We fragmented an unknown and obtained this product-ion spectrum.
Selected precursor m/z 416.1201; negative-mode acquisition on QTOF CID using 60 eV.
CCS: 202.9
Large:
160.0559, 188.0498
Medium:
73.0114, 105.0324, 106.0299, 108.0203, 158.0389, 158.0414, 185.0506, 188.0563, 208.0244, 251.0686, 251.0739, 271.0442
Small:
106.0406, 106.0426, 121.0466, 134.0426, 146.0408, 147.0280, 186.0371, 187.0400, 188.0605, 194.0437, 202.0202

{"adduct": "[M-H]-", "formula": "C19H20FN5O3S", "smiles": "Cc1sc(=O)n(CC(=O)Nc2ccn(CC(=O)N(C)C)n2)c1-c1ccc(F)cc1"}
